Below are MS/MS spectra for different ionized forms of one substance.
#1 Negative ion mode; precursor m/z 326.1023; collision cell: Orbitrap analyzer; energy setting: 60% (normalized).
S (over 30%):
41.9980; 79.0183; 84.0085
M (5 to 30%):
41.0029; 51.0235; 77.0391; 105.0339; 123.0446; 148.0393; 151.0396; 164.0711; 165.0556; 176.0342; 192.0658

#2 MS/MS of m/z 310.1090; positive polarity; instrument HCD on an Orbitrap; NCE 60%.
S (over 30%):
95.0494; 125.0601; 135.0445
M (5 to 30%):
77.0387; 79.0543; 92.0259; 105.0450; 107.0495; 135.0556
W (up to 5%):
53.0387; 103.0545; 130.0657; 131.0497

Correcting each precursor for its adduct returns 327.1096 from 326.1023 as [M-H]-; 327.1123 from 310.1090 as [M+H-H2O]+.
formula: C18H17NO5
fragments: from the [M-H]- precursor, 192.0658 C10H10NO3-; 105.0339 C7H5O-; 84.0085 C3H2NO2-; 79.0183 C5H3O-; 41.9980 CNO-
smiles: COc1cccc(C(=O)NCC(O)c2ccc(-c3ccco3)o2)c1
